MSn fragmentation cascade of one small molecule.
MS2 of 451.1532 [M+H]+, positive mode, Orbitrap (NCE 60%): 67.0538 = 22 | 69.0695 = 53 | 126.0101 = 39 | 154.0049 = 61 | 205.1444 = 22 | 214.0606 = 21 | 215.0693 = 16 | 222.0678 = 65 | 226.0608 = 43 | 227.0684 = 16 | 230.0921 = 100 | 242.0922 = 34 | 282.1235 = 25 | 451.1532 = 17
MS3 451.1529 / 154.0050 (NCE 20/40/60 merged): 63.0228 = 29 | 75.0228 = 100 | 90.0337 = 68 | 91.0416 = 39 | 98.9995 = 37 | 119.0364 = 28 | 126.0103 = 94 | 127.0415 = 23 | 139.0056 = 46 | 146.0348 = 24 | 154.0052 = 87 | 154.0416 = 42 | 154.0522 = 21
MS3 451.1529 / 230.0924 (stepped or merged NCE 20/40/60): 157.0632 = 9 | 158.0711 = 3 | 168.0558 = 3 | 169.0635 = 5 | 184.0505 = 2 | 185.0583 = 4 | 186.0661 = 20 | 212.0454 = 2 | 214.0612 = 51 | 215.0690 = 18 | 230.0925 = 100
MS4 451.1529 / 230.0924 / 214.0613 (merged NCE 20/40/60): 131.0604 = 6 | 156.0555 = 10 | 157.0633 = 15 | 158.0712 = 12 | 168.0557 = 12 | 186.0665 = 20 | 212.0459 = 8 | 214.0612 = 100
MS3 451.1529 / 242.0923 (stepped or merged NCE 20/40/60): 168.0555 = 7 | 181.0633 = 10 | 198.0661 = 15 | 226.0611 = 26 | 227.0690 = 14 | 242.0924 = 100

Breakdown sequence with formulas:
C24H24ClN4O3+, minus C17H19N3O2 gives C7H5ClNO+
C24H24ClN4O3+, minus C12H12ClNO gives C12H12N3O2+, minus CH4 gives C11H8N3O2+
C24H24ClN4O3+, minus C11H12ClNO gives C13H12N3O2+
1. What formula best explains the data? C24H23ClN4O3
2. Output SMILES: COc1cc2ncc(C#N)c(N3CCC(C(=O)Nc4cccc(Cl)c4)CC3)c2cc1OC
3. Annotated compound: N-(3-CHLOROPHENYL)-1-(3-CYANO-6,7-DIMETHOXYQUINOLIN-4-YL)PIPERIDINE-4-CARBOXAMIDE
